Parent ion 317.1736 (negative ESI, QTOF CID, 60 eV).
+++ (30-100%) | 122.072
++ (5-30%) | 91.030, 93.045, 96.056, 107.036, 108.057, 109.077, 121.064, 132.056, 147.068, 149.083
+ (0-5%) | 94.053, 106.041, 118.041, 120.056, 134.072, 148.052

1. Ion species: [M-H]-
2. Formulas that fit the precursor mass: C15H22N6O2 (+1.4 ppm), C14H26N2O6 (+5.6 ppm), C15H27FN2O2S (+9.9 ppm); 25 CHNOPSFCl formulas within 10 ppm
3. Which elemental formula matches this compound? C15H22N6O2
4. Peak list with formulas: 149.083 C7H9N4-, 132.056 C7H6N3-, 122.072 C6H8N3-, 109.077 C6H9N2-, 108.057 C5H6N3-
5. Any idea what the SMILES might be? COC1CC(c2nc(C)n[nH]2)N(C(=O)c2cc(C(C)C)[nH]n2)C1
